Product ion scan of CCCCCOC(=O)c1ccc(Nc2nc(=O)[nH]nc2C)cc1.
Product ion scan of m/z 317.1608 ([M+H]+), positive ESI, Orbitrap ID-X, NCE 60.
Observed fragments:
<peaks>
247.0821, 530 C11H11N4O3+
229.0717, 999 C11H9N4O2+
203.0923, 151 C10H11N4O+
174.0545, 169 C10H8NO2+
146.0231, 271 C8H4NO2+
100.0500, 519
83.0235, 508
57.0444, 350
</peaks>
